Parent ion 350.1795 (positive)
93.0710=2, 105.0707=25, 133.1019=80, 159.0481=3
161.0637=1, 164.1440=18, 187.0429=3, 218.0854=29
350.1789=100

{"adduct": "[M+H]+", "formula": "C19H27NO3S", "rdbe": "7", "smiles": "Cc1ccc(CC(C)N(C)C(=O)C2CC23CCS(=O)(=O)CC3)cc1", "instrument": "Bruker timsTOF Pro 2", "collision_energy": "20 eV", "ccs": "177.8"}
